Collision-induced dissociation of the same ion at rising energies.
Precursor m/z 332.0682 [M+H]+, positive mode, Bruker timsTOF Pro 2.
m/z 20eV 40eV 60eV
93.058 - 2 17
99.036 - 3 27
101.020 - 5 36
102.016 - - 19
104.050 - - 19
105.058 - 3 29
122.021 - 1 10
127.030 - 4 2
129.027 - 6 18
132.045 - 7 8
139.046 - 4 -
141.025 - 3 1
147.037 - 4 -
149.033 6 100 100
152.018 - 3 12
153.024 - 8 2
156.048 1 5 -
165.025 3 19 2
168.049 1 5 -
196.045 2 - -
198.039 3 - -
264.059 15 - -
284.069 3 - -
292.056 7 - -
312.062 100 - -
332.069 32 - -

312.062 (C13H12F2N3O2S+) is most intense at low collision energy but is overtaken by 149.033 (C5H4F3N2+) at high collision energy.
Which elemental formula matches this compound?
C13H12F3N3O2S
Structure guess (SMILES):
CS(=O)c1cccc(NC(=O)Cn2ccc(C(F)(F)F)n2)c1
